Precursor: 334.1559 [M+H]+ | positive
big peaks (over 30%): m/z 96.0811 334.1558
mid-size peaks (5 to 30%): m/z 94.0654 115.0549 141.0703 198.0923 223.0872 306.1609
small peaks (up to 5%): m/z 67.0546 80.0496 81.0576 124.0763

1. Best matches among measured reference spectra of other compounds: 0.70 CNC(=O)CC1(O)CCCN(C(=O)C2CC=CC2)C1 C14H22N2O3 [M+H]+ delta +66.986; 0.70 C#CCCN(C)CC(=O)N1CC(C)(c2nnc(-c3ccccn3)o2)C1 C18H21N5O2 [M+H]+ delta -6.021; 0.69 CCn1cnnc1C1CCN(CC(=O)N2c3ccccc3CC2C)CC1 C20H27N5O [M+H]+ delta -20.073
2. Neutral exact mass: 333.1477
3. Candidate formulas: C20H19N3O2 (+2.7 ppm), C15H17F2N7 (-8.2 ppm), C25H19N (-9.4 ppm); 48 CHNOPSFCl formulas within 10 ppm
4. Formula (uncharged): C20H19N3O2
5. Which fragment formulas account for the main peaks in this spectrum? 306.1609 C19H20N3O+, 223.0872 C14H11N2O+, 141.0703 C11H9+, 96.0811 C6H10N+, 94.0654 C6H8N+
6. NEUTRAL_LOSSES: CO (carbon monoxide) to 306.1609
7. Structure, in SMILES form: c1ccc(Oc2cccc(-c3noc(C45CCN(CC4)C5)n3)c2)cc1
8. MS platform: Bruker timsTOF Pro 2
9. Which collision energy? 20/40/60 eV combined
10. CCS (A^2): 197.3
